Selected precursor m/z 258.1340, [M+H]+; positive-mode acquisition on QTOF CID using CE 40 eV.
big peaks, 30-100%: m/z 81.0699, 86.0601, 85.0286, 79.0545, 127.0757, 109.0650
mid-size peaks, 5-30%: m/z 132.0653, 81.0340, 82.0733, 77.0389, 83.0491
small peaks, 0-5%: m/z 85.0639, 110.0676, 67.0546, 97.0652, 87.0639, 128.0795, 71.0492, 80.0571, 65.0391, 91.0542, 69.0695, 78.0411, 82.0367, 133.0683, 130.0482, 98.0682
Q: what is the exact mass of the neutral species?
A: 257.1263
Q: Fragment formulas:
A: 86.0601 C4H8NO+; 85.0286 C4H5O2+; 81.0699 C6H9+
Q: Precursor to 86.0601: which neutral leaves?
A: C8H12O4
Q: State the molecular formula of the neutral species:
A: C12H19NO5
Q: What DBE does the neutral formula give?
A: 4
Q: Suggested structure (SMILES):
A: O=C(O)C1COCCN1C(=O)CCC1CCCO1
